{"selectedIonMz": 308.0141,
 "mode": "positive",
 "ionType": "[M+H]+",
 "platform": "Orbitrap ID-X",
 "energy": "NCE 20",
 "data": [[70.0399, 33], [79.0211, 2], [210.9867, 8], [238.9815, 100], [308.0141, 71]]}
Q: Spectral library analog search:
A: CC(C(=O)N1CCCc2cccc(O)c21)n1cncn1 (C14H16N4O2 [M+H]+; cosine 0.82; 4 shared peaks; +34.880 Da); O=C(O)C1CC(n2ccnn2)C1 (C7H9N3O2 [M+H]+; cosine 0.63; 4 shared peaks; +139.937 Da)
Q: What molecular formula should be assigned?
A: C11H10BrN5O
Q: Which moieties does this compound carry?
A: amide; benzene ring; aryl bromide
Q: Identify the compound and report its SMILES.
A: O=C(Cn1cncn1)NN=Cc1cccc(Br)c1
